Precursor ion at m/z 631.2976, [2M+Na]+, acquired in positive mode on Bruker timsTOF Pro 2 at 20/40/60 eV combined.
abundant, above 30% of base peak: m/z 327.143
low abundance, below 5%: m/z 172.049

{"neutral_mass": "304.1535", "formula": "C15H20N4O3", "precursor_ion": "C30H40N8NaO6+", "rdbe": "8", "smiles": "c1ccn(Cc2cc(C(=O)NCC3CCC(C)(C)O3)no2)n1"}
